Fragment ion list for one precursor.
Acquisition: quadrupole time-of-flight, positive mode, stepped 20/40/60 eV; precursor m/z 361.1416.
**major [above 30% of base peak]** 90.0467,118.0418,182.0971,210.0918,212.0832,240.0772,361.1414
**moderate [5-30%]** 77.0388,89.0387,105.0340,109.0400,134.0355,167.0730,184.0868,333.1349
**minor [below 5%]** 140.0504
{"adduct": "[M+H]+", "neutral_mass": "360.1335", "fragments": "210.0918 C14H12NO+; 182.0971 C13H12N+; 90.0467 C7H6+", "diagnostic_ions": "105.0340 = benzoyl, 77.0388 = phenyl", "formula": "C19H16N6O2", "rdbe": "15", "smiles": "Cn1ncc2c(=O)n(Cc3ccc(C(=O)Nc4ccccc4)cc3)nnc21", "name": "4-({7-methyl-4-oxo-3H,4H,7H-pyrazolo[3,4-d][1,2,3]triazin-3-yl}methyl)-N-phenylbenzamide"}
